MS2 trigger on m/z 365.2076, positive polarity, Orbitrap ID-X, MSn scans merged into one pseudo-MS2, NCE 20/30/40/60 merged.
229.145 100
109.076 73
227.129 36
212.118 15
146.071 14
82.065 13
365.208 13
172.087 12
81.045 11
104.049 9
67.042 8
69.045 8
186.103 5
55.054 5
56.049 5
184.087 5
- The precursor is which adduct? [M+H]+
- Formulas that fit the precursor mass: C25H26F2 (+0.2 ppm), C20H24N6O (-2.3 ppm), C22H33ClS (+3.2 ppm), C14H28F4N2O4 (+5.0 ppm); 21 CHNOPSFCl formulas within 5 ppm
- Formula: C20H24N6O
- Main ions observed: 229.145 C13H17N4+; 227.129 C13H15N4+; 212.118 C13H14N3+; 172.087 C10H10N3+; 146.071 C8H8N3+; 109.076 C6H9N2+; 82.065 C5H8N+; 67.042 C4H5N+
- Deduced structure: CC(C)(C(=O)N1CCC(c2nc(-c3ccccc3)n[nH]2)CC1)c1cnc[nH]1
